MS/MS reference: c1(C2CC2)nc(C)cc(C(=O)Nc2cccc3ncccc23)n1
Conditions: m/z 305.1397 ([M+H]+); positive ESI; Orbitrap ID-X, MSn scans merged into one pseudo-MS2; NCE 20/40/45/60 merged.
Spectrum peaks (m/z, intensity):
large, above 30% of base peak: [305.1393 [C18H17N4O+]	171.0553 [C10H7N2O+]	135.0915 [C8H11N2+]]
medium, 5-30%: [116.0494 [C8H6N+]	68.0493	134.0599	89.0385]
small, below 5%: [142.0525 [C9H6N2+]]
